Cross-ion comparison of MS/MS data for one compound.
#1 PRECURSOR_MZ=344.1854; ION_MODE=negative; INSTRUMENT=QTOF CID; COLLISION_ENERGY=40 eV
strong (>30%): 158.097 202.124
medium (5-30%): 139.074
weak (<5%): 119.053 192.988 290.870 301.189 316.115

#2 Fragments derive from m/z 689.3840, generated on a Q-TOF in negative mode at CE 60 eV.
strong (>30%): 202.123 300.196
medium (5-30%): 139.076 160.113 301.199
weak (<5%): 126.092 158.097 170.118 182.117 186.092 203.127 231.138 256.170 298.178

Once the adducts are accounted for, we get 345.1927 from 344.1854 as [M-H]-, 345.1956 from 689.3840 as [2M-H]-.
FORMULA	C20H27NO4
FRAGMENTS	from the [2M-H]- precursor, 300.196 C19H26NO2-, 202.123 C13H16NO-, 182.117 C10H16NO2-, 160.113 C11H14N-, 139.076 C8H11O2-
SMILES	CC1CCC(CCC(=O)N2CCC(C(=O)O)(c3ccccc3)CC2)O1
